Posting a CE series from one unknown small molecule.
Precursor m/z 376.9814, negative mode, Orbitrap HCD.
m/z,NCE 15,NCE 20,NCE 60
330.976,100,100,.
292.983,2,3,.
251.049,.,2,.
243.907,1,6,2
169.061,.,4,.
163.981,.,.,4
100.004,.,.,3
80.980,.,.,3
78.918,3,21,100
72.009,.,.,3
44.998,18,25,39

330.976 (C11H12BrN2O3S-) rules the low-energy spectrum, and 78.918 (Br-) rules the high-energy one.
adduct: [M+HCOO]-
formula: C11H13BrN2O3S
smiles: C1COCCN1C(=O)CNC(=O)c1csc(Br)c1
